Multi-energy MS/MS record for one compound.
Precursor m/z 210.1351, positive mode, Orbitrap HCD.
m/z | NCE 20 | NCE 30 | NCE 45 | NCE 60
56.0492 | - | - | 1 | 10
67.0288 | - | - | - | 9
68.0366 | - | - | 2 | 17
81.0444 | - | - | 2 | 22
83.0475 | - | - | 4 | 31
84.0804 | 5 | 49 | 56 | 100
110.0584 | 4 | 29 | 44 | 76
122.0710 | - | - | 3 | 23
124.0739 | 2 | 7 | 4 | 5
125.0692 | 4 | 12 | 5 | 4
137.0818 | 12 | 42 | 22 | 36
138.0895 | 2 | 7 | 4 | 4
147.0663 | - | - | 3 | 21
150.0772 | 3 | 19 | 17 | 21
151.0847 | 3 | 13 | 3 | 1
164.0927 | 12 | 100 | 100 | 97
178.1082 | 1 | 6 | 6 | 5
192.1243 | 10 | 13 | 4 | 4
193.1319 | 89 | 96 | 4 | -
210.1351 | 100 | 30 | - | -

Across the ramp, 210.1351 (C9H16N5O+) is the base peak at the low end and 84.0804 (C5H10N+) at the high end.
ADDUCT	[M+H]+
FRAGMENTS	193.1319 C9H15N5+; 192.1243 C9H14N5+; 164.0927 C7H10N5+; 151.0847 C6H9N5+; 150.0772 C6H8N5+; 147.0663 C7H7N4+; 137.0818 C6H9N4+; 125.0692 C4H7N5+
FORMULA	C9H15N5O
CLASS	Amines
SMILES	N=c1nc(N2CCCCC2)cc(N)n1O
NAME	minoxidil
